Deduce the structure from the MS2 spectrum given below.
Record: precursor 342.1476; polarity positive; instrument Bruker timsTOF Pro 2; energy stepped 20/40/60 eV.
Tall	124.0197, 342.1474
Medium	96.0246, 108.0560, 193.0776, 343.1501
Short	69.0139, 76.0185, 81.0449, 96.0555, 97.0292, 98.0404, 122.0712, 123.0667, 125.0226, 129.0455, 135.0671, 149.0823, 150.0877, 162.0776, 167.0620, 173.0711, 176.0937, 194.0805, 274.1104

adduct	[M+H]+
neutral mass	341.1400
precursor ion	C16H17FN7O+
fragments	193.0776 C10H10FN2O+, 167.0620 C8H8FN2O+, 135.0671 C6H7N4+, 124.0197 C6H3FNO+, 96.0246 C5H3FN+, 81.0449 C4H5N2+
formula	C16H16FN7O
rdbe	12
groups	amide; pyridine; piperazine; aryl fluoride
smiles	Cc1nc2cncc(N3CCN(C(=O)c4ccncc4F)CC3)n2n1
